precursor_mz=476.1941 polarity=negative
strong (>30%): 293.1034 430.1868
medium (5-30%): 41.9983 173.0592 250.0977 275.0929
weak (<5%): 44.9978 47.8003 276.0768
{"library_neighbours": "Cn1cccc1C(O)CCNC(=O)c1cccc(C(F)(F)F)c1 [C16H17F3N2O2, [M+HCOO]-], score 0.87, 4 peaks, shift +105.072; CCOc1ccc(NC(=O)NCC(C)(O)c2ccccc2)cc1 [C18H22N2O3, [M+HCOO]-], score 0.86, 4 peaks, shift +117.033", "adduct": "[M+HCOO]-", "neutral_mass": "431.1957", "candidate_formulas": "C24H25N5O3 (+0.4 ppm), C21H29ClF3N3O (+1.8 ppm), C20H33NO7S (-4.4 ppm), C18H36Cl2FN3OS (+4.4 ppm), C19H33F4NOS2 (+4.5 ppm); 59 CHNOPSFCl formulas within 5 ppm", "formula": "C24H25N5O3", "fragments": "430.1868 C24H24N5O3-; 293.1034 C16H13N4O2-; 276.0768 C16H10N3O2-; 250.0977 C15H12N3O-; 173.0592 C9H7N3O-; 41.9983 CNO-", "neutral_losses": "CH2O2 (formic acid from the adduct) to 430.1868", "diagnostic_ions": "41.9983 = cyanate", "smiles": "C=CC(=O)N1CCCC(n2nc(-c3ccc(Oc4ccccc4)cc3)c(C(N)=O)c2N)C1", "name": "Btk inhibitor 2", "instrument": "Orbitrap ID-X, MSn scans merged into one pseudo-MS2", "collision_energy": "stepped or merged NCE 15/20/40/60"}
